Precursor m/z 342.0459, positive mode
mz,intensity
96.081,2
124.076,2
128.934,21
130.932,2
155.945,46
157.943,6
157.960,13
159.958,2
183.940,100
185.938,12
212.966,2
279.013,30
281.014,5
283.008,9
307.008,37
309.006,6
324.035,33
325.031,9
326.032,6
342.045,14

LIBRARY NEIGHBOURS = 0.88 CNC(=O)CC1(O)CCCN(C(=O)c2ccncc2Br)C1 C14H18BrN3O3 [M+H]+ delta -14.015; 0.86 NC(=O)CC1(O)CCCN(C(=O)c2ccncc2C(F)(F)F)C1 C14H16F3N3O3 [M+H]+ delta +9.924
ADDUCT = [M+H]+
FORMULA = C13H16BrN3O3
FRAGMENTS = 307.008 C13H12BrN2O2+; 183.940 C6H3BrNO+; 155.945 C5H3BrN+
SMILES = C1CCC(O)(CC(N)=O)CN1C(=O)c1ccncc1Br
INSTRUMENT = Bruker timsTOF Pro 2
COLLISION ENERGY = stepped 20/40/60 eV
CCS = 166.4
